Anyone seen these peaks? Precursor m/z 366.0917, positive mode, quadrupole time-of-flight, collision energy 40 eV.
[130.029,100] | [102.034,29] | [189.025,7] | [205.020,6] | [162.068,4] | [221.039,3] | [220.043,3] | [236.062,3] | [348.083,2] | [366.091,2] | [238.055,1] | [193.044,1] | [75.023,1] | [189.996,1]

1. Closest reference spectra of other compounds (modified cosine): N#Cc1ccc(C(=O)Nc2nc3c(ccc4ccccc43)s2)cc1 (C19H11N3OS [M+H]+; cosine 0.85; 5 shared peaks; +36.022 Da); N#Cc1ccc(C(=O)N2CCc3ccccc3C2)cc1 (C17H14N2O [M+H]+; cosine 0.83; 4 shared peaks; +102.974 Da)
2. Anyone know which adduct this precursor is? [M+H]+
3. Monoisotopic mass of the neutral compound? 365.0834
4. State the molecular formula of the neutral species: C19H15N3O3S
5. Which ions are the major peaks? 205.020 C10H7NO2S+, 189.025 C10H7NOS+, 130.029 C8H4NO+, 102.034 C7H4N+
6. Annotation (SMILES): c1cc(C(=O)Nc2nc(-c3ccc(OC)c(OC)c3)cs2)ccc1C#N
